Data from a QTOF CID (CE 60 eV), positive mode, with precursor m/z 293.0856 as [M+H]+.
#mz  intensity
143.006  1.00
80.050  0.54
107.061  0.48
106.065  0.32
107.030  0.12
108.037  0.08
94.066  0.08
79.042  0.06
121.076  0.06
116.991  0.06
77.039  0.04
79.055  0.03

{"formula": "C15H14ClFN2O", "smiles": "CC(NC(=O)Cc1c(F)cccc1Cl)c1ccncc1", "name": "2-(2-chloro-6-fluorophenyl)-N-[1-(pyridin-4-yl)ethyl]acetamide"}
